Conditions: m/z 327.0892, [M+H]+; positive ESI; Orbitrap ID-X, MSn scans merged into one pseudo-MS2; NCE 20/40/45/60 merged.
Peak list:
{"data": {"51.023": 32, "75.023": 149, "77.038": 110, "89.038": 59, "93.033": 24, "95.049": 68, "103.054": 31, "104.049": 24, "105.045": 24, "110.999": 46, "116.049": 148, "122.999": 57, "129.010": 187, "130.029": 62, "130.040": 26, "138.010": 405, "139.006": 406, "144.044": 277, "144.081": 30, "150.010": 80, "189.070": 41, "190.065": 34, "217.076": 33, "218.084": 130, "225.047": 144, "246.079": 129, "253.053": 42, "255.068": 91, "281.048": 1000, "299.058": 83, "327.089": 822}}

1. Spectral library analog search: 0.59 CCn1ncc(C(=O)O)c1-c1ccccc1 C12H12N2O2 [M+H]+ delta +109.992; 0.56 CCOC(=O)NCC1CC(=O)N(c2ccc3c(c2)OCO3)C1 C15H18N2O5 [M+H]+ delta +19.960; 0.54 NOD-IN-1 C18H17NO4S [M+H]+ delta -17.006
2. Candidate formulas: C18H15ClN2O2 (-0.9 ppm), C14H13F3N4S (+1.9 ppm), C12H10N10S (+2.6 ppm); 36 CHNOPSFCl formulas within 5 ppm
3. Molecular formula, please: C18H15ClN2O2
4. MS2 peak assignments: 281.048 C16H10ClN2O+; 218.084 C15H10N2+; 75.023 C6H3+
5. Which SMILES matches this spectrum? CCOC(=O)c1cn(-c2ccc(Cl)cc2)nc1-c1ccccc1
6. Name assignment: ethyl 1-(4-chlorophenyl)-3-phenyl-1H-pyrazole-4-carboxylate
